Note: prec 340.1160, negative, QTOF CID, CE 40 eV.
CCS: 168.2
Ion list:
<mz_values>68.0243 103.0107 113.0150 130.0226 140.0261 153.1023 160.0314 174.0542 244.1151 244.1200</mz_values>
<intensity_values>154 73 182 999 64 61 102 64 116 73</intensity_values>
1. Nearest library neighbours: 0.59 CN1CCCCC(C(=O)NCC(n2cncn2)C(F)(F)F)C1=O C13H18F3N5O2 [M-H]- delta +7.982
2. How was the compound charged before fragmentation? [M+Cl]-
3. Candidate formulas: C12H18F3N5O (+0.8 ppm), C9H19F4N5O2 (-2.9 ppm), C11H23ClF3N3O (-5.2 ppm), C12H21F2N5S (-6.5 ppm), C12H24ClN5S (+8.2 ppm); 20 CHNOPSFCl formulas within 10 ppm
4. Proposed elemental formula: C12H18F3N5O
5. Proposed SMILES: CCC1NCCC1C(=O)NCC(n1cncn1)C(F)(F)F
